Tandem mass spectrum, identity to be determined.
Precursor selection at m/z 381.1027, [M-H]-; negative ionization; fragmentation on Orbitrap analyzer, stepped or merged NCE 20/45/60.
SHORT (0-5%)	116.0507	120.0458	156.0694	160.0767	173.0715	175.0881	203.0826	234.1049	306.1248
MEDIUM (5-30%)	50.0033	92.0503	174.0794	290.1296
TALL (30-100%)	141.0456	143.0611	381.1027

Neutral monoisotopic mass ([M-H]-): 381.1027 + 1.0073 = 382.1100 Da
formula_candidates=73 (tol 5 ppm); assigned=C19H18N4O3S; error=0.0 ppm; rdbe=13
The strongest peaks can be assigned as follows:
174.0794 C10H10N2O-, loss of C9H7N2O2S
141.0456 C9H5N2-, loss of C10H12N2O3S
92.0503 C6H6N-, loss of C13H11N3O3S
50.0033 C3N-, loss of C16H17N3O3S
Proposed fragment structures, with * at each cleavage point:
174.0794 *Nc1ccc2c(c1)CCCC(=O)N2
141.0456 *c1cnn(-c2ccccc2)c1
Record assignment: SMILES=O=C1CCCc2cc(NS(=O)(=O)c3cnn(-c4ccccc4)c3)ccc2N1; formula=C19H18N4O3S
